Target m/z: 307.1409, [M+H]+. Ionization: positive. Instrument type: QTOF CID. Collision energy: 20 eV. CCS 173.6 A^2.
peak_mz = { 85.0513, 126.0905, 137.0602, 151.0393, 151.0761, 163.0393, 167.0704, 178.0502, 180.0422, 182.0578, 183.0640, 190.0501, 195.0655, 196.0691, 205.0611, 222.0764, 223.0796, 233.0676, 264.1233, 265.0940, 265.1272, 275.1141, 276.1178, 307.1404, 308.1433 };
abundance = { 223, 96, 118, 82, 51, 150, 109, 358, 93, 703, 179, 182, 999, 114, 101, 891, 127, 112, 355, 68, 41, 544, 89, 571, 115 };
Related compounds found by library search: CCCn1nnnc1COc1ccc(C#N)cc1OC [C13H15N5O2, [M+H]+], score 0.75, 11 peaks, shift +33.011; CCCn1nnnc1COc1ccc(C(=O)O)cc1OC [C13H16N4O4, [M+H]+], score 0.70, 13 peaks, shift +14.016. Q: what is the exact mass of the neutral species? 306.1328. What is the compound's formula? C14H18N4O4. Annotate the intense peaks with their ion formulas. 275.1141 C13H15N4O3+; 233.0676 C10H9N4O3+; 195.0655 C10H11O4+; 167.0704 C9H11O3+; 163.0393 C9H7O3+; 151.0393 C8H7O3+; 137.0602 C8H9O2+; 85.0513 C2H5N4+. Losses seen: CH4O (methanol) to 275.1141. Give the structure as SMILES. CCCn1nnnc1COc1ccc(C(=O)OC)cc1OC.
